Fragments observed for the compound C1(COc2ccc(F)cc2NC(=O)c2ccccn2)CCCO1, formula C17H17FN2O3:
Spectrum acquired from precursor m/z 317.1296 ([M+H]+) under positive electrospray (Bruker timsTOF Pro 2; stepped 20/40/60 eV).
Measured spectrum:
65.039[25]
67.055[210]
78.034[991]
85.065[1000]
106.029[166]
194.098[40]
215.062[768]
233.072[581]
299.119[134]
317.130[785]
Collision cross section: 168.1
